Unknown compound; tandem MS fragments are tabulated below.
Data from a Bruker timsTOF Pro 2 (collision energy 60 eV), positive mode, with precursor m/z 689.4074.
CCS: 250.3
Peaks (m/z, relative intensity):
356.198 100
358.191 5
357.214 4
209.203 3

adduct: [2M+Na]+
formula: C15H31N3O3S
smiles: CCCC1(CCC)CCCN1C(=O)CN(C)S(=O)(=O)N(C)C
